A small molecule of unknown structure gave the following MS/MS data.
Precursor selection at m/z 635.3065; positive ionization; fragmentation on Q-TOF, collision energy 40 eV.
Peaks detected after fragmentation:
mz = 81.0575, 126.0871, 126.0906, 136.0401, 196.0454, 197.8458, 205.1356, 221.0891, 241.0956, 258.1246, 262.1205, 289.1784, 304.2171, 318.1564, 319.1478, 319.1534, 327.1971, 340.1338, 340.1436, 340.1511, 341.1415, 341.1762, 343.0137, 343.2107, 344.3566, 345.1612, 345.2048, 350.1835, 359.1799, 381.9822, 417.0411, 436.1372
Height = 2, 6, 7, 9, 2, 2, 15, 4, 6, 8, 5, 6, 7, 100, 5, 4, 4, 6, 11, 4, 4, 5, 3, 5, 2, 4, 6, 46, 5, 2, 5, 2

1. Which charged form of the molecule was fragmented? [2M+H]+
2. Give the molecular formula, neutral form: C15H19N5O3
3. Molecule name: 4-[(3S,4S)-3-methoxy-4-(1-methyl-1H-1,2,3-triazol-4-yl)pyrrolidine-1-carbonyl]-6-methylpyridin-2-ol
4. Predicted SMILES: COC1CN(C(=O)c2cc(C)nc(O)c2)CC1c1cn(C)nn1
